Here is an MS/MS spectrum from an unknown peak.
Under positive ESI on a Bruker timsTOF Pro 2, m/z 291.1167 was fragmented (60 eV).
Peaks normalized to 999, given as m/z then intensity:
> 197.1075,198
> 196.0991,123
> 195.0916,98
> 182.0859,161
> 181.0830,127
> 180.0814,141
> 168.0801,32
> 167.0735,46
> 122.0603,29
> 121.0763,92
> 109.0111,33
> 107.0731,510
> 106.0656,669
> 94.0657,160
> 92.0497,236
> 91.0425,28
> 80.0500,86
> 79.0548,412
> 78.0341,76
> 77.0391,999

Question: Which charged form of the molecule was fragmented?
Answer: [M+H]+
Question: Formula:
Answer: C15H18N2O2S
Question: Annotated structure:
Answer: CCS(=O)(=O)c1ccccc1NCc1cncc(C)c1
